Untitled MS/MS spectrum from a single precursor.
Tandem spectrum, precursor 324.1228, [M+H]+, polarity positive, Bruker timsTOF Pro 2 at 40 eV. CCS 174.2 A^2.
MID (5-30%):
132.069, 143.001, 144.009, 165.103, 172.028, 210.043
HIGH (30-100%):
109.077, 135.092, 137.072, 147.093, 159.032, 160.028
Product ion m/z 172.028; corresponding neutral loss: C8H12N2O. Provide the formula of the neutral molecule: C14H18ClN5O2. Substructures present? methoxy; aniline nitrogen; pyrazole; pyrimidine; aryl chloride. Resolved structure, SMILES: COc1ncc(Cl)c(NC2CCOC2c2cnn(C)c2C)n1.
